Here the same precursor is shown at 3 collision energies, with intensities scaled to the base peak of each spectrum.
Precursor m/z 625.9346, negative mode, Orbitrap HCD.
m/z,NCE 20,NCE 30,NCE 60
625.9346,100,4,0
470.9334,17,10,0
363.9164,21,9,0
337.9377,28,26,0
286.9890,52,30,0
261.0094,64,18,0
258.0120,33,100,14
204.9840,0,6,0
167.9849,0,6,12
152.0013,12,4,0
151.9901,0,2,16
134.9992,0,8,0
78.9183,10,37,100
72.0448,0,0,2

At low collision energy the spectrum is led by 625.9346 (C24H16BrCl2FN3O5S-); at high energy, 78.9183 (Br-) takes over.
1. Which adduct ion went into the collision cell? [M-H]-
2. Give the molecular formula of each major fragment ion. 78.9183 Br-
3. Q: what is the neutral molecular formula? C24H17BrCl2FN3O5S
4. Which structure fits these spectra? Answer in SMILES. O=C(Cc1ccc(Br)c(Oc2cc(Cl)cc(C#N)c2)c1F)Nc1ccc(S(=O)(=O)NC(=O)CC)cc1Cl
5. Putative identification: Elsulfavirine
